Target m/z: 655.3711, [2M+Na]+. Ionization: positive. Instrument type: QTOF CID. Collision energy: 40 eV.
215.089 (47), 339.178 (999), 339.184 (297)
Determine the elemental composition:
C17H24N4O2
